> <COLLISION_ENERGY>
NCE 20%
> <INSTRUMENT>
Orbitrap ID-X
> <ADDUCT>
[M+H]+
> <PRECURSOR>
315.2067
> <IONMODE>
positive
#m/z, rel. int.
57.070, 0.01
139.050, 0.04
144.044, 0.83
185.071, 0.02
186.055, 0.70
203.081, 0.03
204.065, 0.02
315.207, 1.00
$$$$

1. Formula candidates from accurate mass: C19H26N2O2 (0.0 ppm), C10H28FN6O2P (-0.4 ppm), C14H27ClN6 (+2.7 ppm), C16H27FN2O3 (-3.7 ppm); 11 CHNOPSFCl formulas within 5 ppm
2. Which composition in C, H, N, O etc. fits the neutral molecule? C19H26N2O2
3. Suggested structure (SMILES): CCCCC(CC)CNC(=O)c1c(-c2ccccc2)noc1C
